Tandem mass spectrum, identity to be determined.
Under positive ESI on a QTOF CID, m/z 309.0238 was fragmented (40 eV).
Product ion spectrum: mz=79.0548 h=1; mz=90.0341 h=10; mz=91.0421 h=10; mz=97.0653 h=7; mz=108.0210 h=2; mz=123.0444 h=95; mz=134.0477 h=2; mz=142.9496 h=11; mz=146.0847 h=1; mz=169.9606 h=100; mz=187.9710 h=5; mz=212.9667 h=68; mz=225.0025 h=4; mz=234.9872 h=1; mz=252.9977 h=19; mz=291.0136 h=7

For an [M+H]+ ion, the uncharged species has mass 309.0238 - 1.0073 = 308.0165 Da.
The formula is C13H13BrN2O2 (+1.6 ppm, RDBE 8).
Which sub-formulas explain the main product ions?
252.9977 C10H10BrN2O+, loss of C3H4O
212.9667 C7H6BrN2O+, loss of C6H8O
169.9606 C6H5BrN+, loss of C7H9NO2
123.0444 C7H7O2+, loss of C6H7BrN2
90.0341 C6H4N+, loss of C7H10BrNO2
The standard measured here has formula C13H13BrN2O2 and structure c1cc(CC)oc1C(=O)Nc1ncc(C)cc1Br.
